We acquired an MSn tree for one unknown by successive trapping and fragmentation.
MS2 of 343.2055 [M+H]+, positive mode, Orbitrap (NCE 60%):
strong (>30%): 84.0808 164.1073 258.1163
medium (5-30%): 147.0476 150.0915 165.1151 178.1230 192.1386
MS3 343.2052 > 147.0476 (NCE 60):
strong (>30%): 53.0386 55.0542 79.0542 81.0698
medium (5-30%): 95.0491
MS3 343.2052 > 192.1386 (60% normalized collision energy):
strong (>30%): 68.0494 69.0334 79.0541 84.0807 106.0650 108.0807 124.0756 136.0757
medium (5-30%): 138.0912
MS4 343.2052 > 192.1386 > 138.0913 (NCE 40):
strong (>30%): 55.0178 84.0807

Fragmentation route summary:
C17H31N2O3S+ -(C11H20N2O)-> C6H11O2S+
C17H31N2O3S+ -(C5H13NO2S)-> C12H18NO+ -(C4H6)-> C8H12NO+
Question: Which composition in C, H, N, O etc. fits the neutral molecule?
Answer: C17H30N2O3S
Question: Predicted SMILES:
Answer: O=C(CC1CCCS(=O)(=O)C1)N1CCCC1CN1CCCCC1
